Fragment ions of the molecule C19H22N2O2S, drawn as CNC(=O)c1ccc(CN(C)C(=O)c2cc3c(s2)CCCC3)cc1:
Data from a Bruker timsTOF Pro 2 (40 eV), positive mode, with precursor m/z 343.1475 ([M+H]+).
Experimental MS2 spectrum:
| MZ | Abundance |
| --- | --- |
| 91.0543 | 0.03 |
| 107.0499 | 0.02 |
| 118.0414 | 0.02 |
| 120.0812 | 1.00 |
| 137.0423 | 0.02 |
| 148.0762 | 0.46 |
| 165.0374 | 0.37 |
| 178.0688 | 0.06 |
CCS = 190.4
